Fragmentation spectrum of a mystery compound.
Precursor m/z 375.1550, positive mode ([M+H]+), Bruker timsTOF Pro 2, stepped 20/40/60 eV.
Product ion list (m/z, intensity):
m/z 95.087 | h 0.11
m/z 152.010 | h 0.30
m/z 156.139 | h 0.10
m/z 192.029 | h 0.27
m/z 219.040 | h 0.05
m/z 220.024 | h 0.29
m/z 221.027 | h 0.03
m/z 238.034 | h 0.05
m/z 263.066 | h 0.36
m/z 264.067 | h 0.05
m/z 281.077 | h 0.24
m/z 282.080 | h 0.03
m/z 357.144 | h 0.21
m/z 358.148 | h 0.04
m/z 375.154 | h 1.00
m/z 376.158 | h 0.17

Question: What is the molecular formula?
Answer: C20H23FN2O2S
Question: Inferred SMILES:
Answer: O=C(Cc1nc(-c2ccc(F)cc2)cs1)N1CCOC2(CCCCC2)C1
Question: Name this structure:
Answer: 2-[4-(4-fluorophenyl)-1,3-thiazol-2-yl]-1-{1-oxa-4-azaspiro[5.5]undecan-4-yl}ethan-1-one
